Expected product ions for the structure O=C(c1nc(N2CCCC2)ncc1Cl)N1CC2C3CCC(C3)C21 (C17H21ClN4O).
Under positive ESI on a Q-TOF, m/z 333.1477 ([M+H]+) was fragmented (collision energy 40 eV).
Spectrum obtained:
Low abundance, 0-5%: 91.0549 [C7H7+],107.0861 [C8H11+],128.0018 [C4H3ClN3+],333.1485 [C17H22ClN4O+] | Less abundant, 5-30%: 77.0394 [C6H5+],79.0549 [C6H7+],140.0017 [C5H3ClN3+],210.0443 [C9H9ClN3O+],227.0707 [C9H12ClN4O+],239.0704 [C10H12ClN4O+] | Abundant, 30-100%: 182.0486 [C8H9ClN3+]
